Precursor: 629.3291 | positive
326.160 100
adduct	[2M+Na]+
neutral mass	303.1695
formula	C15H21N5O2
smiles	Cc1cc(NC(=O)C2CCCOC2c2cnn(C)c2)nn1C
instrument	Bruker timsTOF Pro 2
collision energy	20/40/60 eV combined
ccs	252.4
